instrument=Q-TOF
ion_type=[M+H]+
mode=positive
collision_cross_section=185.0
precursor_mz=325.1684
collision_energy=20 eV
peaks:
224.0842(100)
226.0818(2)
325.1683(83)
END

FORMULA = C17H25ClN2O2
SMILES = CC(C)NC(=O)CCN1CC(CO)C(c2ccc(Cl)cc2)C1
NAME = 3-[(3R,4S)-3-(4-chlorophenyl)-4-(hydroxymethyl)pyrrolidin-1-yl]-N-(propan-2-yl)propanamide
